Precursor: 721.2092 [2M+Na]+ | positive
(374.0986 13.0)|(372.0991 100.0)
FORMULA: C16H19N3O4S
FRAGMENTS: 372.0991 C16H19N3NaO4S+
RDBE: 9
INSTRUMENT: Bruker timsTOF Pro 2
COLLISION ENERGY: 20 eV
CCS: 249.8
